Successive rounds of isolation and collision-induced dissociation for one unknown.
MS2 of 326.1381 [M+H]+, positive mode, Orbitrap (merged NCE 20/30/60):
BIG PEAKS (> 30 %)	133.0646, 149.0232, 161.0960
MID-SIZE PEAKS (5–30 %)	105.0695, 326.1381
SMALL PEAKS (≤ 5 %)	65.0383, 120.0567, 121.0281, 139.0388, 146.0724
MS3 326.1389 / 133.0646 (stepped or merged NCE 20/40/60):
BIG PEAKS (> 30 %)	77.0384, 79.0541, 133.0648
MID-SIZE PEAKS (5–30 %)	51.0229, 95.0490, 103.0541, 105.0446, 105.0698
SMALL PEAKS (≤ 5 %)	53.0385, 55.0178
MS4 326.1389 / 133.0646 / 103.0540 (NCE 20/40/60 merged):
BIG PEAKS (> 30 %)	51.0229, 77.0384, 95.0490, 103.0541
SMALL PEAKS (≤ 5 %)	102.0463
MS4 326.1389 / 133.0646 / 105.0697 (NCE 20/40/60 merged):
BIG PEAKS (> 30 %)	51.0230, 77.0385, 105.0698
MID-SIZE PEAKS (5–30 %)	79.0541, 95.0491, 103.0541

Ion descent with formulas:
C19H20NO4+, minus C10H11NO3 gives C9H9O+, minus CH2O gives C8H7+
C19H20NO4+, minus C10H11NO3 gives C9H9O+, minus CO gives C8H9+
Deduce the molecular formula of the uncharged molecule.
C19H19NO4
Enter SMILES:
c12ccc(C(=O)NC(C)Cc3ccc4c(c3)CCO4)cc1OCO2
